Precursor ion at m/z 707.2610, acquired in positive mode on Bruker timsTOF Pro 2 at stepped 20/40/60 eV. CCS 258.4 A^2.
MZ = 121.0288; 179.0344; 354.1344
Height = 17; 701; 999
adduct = [2M+H]+
neutral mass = 353.1263
formula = C20H19NO5
smiles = O=C(O)COc1ccc(C(=O)N2CCC3(C2)OCc2ccccc23)cc1
